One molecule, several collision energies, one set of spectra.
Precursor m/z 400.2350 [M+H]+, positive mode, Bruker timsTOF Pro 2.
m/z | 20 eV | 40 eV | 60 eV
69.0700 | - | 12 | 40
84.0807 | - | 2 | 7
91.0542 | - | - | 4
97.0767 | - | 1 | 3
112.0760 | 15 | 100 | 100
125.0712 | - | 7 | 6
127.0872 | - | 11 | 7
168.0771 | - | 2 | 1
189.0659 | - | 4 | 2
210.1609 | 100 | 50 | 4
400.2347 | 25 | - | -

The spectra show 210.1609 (C11H20N3O+) as the strongest signal at low energy, with 112.0760 (C6H10NO+) taking its place at high energy.
Q: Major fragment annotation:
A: 210.1609 C11H20N3O+; 127.0872 C6H11N2O+; 112.0760 C6H10NO+; 69.0700 C5H9+
Q: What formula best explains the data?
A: C21H29N5O3
Q: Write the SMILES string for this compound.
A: COc1cc(-c2noc(CN3CCN(C(=O)N4CCCCC4)CC3)n2)ccc1C
